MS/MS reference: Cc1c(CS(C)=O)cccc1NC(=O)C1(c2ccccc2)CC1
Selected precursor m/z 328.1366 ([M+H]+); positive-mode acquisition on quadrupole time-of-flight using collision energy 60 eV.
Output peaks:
Peak m/z = 91.055; 115.055; 117.071; 206.098
RA = 35; 86; 100; 3
